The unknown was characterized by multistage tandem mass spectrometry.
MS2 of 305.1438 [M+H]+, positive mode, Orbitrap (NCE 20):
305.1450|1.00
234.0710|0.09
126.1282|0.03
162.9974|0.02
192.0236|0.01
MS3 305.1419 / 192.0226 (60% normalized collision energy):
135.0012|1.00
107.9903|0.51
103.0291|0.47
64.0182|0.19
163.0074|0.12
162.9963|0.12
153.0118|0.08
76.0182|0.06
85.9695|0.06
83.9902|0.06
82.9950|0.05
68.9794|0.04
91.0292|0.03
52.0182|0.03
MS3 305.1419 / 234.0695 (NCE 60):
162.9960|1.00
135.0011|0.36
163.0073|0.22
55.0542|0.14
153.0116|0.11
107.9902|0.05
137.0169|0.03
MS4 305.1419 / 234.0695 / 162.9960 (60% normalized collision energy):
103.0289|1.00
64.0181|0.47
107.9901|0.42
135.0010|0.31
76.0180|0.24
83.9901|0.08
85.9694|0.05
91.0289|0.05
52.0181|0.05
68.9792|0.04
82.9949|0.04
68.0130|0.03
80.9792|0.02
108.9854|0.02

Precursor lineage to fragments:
C15H21N4OS+, minus C7H15N gives C8H6N3OS+
C15H21N4OS+, minus C4H9N gives C11H12N3OS+, minus C4H9N gives C7H3N2OS+
Give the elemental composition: C15H20N4OS
Structure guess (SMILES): O=C(NCCCCN1CCCC1)c1ccc2nsnc2c1
